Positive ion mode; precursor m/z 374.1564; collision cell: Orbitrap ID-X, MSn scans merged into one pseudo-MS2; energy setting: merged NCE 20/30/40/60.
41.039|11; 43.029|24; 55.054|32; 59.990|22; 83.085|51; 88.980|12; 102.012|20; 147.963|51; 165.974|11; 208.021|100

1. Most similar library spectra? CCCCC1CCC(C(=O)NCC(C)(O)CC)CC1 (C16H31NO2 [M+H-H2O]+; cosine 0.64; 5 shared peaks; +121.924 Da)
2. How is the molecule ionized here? [M+H]+
3. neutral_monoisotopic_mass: 373.1494
4. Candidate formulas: C16H27N3O3S2 (-0.7 ppm), C15H23N3O8 (+1.6 ppm), C17H20FN7S (+1.7 ppm); 39 CHNOPSFCl formulas within 5 ppm
5. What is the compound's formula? C16H27N3O3S2
6. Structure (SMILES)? CCCCC1CCC(C(=O)Nc2nnc(S(=O)(=O)CCC)s2)CC1
